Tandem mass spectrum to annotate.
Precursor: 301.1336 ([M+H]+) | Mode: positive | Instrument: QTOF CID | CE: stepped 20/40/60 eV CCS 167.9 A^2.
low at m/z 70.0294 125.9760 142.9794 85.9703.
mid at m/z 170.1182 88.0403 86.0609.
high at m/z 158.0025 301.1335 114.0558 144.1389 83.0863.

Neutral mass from [M+H]+: 301.1336 - 1.0073 = 300.1263 Da.
Accurate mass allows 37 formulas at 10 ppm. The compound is C12H20N4O3S (+2.4 ppm, 5 rings plus double bonds).
Explained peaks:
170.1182 C9H16NO2+, loss of C3H5N3OS
158.0025 C4H4N3O2S+, loss of C8H17NO
144.1389 C8H18NO+, loss of C4H3N3O2S
114.0558 C5H8NO2+, loss of C7H13N3OS
88.0403 C3H6NO2+, loss of C9H15N3OS
86.0609 C4H8NO+, loss of C8H13N3O2S
83.0863 C6H11+, loss of C6H10N4O3S
Hit: N-(5-methoxy-1,3,4-thiadiazol-2-yl)-3-(2-methylpropyl)morpholine-4-carboxamide, C12H20N4O3S, COc1nnc(NC(=O)N2CCOCC2CC(C)C)s1
